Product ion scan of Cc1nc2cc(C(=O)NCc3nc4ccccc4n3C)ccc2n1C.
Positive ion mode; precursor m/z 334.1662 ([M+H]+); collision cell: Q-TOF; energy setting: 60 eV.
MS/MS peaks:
{77.038, 8} <C6H5+>
{104.050, 19}
{108.083, 3}
{115.054, 2}
{129.046, 3} <C8H5N2+>
{130.054, 42} <C8H6N2+>
{145.077, 100} <C9H9N2+>
{173.073, 7} <C10H9N2O+>
{173.083, 5}
CCS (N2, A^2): 187.9
